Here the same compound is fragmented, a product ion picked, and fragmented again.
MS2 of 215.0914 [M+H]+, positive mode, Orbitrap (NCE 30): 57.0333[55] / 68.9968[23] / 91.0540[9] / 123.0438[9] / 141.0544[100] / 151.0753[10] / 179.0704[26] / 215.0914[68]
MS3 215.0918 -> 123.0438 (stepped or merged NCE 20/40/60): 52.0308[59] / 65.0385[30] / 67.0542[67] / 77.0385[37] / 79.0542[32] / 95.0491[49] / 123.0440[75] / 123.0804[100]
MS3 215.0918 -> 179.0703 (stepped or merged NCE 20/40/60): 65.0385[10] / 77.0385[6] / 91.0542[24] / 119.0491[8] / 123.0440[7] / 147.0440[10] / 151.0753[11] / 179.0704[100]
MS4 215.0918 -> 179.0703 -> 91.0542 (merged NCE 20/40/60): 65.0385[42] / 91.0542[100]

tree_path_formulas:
C10H15O5+ -(C3H8O3)-> C7H7O2+
C10H15O5+ -(H4O2)-> C10H11O3+
Which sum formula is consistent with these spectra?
C10H14O5
Chemical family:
Pyrans / Pyranones and derivatives
Natural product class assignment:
Polyketides / Cyclic polyketides / 2-pyrone derivatives
What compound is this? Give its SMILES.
CCC(O)c1oc(=O)cc(OC)c1CO
Best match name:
(-)-annularin C
